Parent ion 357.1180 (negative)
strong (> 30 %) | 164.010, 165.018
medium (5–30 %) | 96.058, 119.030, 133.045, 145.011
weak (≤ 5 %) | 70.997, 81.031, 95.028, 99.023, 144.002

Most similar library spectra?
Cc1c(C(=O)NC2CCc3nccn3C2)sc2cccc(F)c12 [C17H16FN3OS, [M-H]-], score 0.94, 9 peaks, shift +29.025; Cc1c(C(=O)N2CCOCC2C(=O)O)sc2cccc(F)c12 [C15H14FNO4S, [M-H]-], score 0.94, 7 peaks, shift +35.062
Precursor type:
[M-H]-
Possible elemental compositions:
C10H23N4O8P (-0.2 ppm), C18H19FN4OS (-3.0 ppm), C20H23ClN2S (-4.9 ppm); 88 CHNOPSFCl formulas within 10 ppm
Elemental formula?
C18H19FN4OS
Precursor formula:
C18H18FN4OS-
Fragment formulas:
165.018 C9H6FS-, 164.010 C9H5FS-, 145.011 C9H5S-
Groups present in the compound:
amide, benzene ring, thiophene, aryl fluoride
Annotated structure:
CCc1nc2n(n1)CCCC2NC(=O)c1sc2cccc(F)c2c1C
MS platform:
Bruker timsTOF Pro 2
Collision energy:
60 eV
Collision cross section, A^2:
190.5
